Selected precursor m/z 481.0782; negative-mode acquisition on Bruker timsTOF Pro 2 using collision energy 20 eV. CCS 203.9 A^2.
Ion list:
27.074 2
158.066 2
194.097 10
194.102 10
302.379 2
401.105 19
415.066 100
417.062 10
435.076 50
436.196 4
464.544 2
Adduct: [M+HCOO]-
Formula: C20H22BrFN2O3
Neutral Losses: CH2O2 (formic acid from the adduct) to 435.076
Smiles: COc1ccc(CNC(=O)C(c2ccccc2F)N2CCOCC2)cc1Br
Name: N-[(3-bromo-4-methoxyphenyl)methyl]-2-(2-fluorophenyl)-2-(morpholin-4-yl)acetamide
